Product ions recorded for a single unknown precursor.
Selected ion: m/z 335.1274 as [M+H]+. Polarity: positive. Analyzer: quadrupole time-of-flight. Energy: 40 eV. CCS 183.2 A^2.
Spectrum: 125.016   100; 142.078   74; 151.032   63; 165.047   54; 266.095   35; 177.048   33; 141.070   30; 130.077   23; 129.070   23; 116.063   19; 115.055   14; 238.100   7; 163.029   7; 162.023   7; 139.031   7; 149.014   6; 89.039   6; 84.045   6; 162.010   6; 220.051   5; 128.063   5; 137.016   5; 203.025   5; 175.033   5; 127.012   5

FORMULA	C16H19ClN4O2
SMILES	O=C(CCn1ccnn1)N1CC(CO)C(c2ccc(Cl)cc2)C1
